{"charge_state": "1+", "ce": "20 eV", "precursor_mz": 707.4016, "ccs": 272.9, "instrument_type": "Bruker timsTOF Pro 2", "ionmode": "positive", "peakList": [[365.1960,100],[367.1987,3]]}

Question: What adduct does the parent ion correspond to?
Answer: [2M+Na]+
Question: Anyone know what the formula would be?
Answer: C19H26N4O2
Question: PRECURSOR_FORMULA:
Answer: C38H52N8NaO4+
Question: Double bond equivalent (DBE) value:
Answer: 9
